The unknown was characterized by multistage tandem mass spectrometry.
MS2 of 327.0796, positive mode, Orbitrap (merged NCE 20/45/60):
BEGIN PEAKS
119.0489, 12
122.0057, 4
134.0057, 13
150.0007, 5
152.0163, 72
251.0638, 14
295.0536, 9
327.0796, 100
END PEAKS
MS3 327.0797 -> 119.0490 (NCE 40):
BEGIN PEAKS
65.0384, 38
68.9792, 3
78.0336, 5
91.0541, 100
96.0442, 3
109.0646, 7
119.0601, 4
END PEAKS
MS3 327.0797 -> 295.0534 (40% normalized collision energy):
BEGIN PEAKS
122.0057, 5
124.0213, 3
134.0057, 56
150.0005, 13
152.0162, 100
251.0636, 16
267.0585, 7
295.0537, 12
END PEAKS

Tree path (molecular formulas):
C17H15N2O3S+ -(C9H8N2O2S)-> C8H7O+
C17H15N2O3S+ -(CH4O)-> C16H11N2O2S+
adduct: [M+H]+
formula: C17H14N2O3S
smiles: COC(=O)c1sc2ncccc2c1NC(=O)c1cccc(C)c1
name: METHYL 3-(3-METHYLBENZAMIDO)THIENO[2,3-B]PYRIDINE-2-CARBOXYLATE
